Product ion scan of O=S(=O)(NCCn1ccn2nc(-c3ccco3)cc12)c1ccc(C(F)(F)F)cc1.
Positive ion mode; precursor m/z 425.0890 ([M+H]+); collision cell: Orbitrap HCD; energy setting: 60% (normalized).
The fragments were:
strong (>30%): 122.0711 [C6H8N3+] 145.0259 [C7H4F3+] 147.0664 [C7H7N4+] 173.0321 187.0978 [C10H11N4+]
medium (5-30%): 81.0446 95.0602 96.0680 106.0398 [C5H4N3+] 120.0555 [C6H6N3+] 186.0661 [C10H8N3O+] 215.0928 [C11H11N4O+]
